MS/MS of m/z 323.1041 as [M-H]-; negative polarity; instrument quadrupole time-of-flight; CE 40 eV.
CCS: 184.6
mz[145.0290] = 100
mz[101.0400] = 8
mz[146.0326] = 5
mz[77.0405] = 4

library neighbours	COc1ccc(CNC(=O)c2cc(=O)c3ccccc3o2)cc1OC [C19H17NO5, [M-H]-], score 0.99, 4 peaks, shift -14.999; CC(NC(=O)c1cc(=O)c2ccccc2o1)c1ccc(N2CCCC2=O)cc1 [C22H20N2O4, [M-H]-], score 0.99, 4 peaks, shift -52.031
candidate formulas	C18H16N2O4 (+1.1 ppm), C16H18F2N2OS (+1.8 ppm), C11H13F5N6 (-2.5 ppm), C19H12N6 (-3.0 ppm), C11H18F6N2S (+5.8 ppm); 61 CHNOPSFCl formulas within 10 ppm
formula	C18H16N2O4
groups	amide, benzene ring, pyridine
smiles	O=C(NCc1ccnc(OCC)c1)c1cc(=O)c2ccccc2o1
